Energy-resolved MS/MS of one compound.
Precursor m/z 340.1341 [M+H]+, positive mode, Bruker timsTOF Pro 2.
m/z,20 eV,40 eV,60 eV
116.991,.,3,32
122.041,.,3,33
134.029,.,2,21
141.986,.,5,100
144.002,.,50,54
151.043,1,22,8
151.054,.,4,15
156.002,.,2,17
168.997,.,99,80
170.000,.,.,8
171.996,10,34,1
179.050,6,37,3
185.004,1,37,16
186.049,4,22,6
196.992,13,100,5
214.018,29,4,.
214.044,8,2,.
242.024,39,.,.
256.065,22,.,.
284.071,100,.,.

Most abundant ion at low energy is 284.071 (C11H12ClFN5O+); at high energy it is 141.986 (C6H2ClFN+).
FRAGMENTS: 284.071 C11H12ClFN5O+; 242.024 C8H6ClFN5O+; 186.049 C9H10ClFN+; 171.996 C7H4ClFNO+; 156.002 C7H4ClFN+; 144.002 C6H4ClFN+; 141.986 C6H2ClFN+
FORMULA: C15H19ClFN5O
SMILES: CC(C)N(C(=O)c1nnn(C(C)(C)C)n1)c1ccc(F)cc1Cl
NAME: 2-tert-butyl-N-(2-chloro-4-fluorophenyl)-N-(propan-2-yl)-2H-1,2,3,4-tetrazole-5-carboxamide
